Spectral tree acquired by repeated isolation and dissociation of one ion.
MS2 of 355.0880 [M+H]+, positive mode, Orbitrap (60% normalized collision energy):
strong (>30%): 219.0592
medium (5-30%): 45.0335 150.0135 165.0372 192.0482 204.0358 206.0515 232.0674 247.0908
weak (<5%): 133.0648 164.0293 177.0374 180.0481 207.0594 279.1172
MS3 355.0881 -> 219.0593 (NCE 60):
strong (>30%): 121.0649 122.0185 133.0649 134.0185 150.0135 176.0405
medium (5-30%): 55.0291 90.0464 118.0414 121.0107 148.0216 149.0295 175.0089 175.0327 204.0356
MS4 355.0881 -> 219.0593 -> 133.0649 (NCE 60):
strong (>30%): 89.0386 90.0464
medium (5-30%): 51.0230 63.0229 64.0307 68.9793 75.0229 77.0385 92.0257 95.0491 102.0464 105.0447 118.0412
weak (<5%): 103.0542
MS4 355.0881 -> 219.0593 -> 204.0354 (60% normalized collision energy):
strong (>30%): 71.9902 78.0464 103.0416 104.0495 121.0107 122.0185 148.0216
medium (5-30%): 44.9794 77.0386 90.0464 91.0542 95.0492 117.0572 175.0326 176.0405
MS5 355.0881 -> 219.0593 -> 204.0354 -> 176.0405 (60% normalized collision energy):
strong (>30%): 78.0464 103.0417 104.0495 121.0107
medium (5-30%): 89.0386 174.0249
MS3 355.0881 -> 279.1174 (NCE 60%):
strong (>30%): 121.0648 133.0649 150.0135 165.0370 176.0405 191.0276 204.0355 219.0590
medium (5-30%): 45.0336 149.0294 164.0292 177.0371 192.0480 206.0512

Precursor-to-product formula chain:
C16H20ClN2O3S+ -(C5H9ClO2)-> C11H11N2OS+ -(CH3)-> C10H8N2OS+ -(CO)-> C9H8N2S+
C16H20ClN2O3S+ -(C2HClO)-> C14H19N2O2S+
formula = C16H19ClN2O3S
smiles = COCCCN(C(=O)CCl)c1nc(-c2ccc(OC)cc2)cs1
